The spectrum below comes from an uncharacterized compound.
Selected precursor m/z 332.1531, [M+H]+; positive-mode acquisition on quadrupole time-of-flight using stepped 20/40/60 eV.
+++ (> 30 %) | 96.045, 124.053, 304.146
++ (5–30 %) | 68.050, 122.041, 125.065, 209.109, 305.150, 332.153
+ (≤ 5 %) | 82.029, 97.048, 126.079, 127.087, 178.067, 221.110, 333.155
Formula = C16H18FN5O2
Name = N-[1-(2-fluorophenyl)-2-oxopyrrolidin-3-yl]-N-methyl-2-(1-methyl-1H-1,2,3-triazol-5-yl)acetamide
Smiles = CN(C(=O)Cc1cnnn1C)C1CCN(c2ccccc2F)C1=O
